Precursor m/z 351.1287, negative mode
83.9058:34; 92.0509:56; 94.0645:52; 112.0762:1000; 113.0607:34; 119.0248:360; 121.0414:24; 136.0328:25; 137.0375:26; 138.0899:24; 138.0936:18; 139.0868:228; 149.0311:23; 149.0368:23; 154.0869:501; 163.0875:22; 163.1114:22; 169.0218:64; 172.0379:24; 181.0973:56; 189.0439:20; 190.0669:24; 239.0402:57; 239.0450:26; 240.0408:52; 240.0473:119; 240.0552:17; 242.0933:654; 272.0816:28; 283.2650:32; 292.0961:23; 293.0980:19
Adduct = [M-H]-
Formula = C16H18F2N4O3
Precursor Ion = C16H17F2N4O3-
Fragments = 242.0933 C13H12N3O2-; 239.0402 C9H5F2N4O2-; 112.0762 C6H10NO-; 94.0645 C6H8N-; 92.0509 C6H6N-
Smiles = CC(=O)NC(c1nc(-c2ccnc(OC(F)F)c2)no1)C1CCCC1
Name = N-[cyclopentyl({3-[2-(difluoromethoxy)pyridin-4-yl]-1,2,4-oxadiazol-5-yl})methyl]acetamide
Instrument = Bruker timsTOF Pro 2
Collision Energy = 40 eV
Ccs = 188.6
